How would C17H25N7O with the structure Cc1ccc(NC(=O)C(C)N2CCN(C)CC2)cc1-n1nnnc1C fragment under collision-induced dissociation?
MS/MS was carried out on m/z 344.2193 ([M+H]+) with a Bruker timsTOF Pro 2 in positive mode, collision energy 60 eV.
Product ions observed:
70.0651	48
82.0651	4
83.0601	6
84.0808	100
97.0762	12
98.0841	33
111.0923	3
112.0999	25
127.1234	24
172.0869	3
173.0950	2
CCS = 183.0
